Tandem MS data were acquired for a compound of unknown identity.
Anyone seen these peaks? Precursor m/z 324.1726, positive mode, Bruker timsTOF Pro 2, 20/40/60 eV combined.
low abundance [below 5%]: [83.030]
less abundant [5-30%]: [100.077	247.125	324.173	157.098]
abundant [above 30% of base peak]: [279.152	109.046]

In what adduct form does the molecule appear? [M+H]+
Provide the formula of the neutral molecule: C16H22FN3O3
Deduced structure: O=C(N)C1CC(OC)CN1CC(=O)N(C)Cc1ccc(F)cc1
Give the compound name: (2S,4S)-1-({[(4-fluorophenyl)methyl](methyl)carbamoyl}methyl)-4-methoxypyrrolidine-2-carboxamide
